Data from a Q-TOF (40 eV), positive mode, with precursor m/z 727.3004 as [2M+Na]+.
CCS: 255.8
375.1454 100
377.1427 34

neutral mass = 352.1554
formula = C18H25ClN2O3
